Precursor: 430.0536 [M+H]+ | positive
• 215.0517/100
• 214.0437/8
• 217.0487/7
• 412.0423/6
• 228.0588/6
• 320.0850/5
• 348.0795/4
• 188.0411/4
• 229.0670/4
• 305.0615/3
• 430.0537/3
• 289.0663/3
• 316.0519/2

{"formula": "C19H15N3O5S2", "precursor_ion": "C19H16N3O5S2+", "smiles": "COc1ccc(C(=O)O)cc1S(=O)(=O)Nc1ccc(-c2cn3ccsc3n2)cc1", "instrument": "Bruker timsTOF Pro 2", "collision_energy": "40 eV", "ccs": "193.5"}
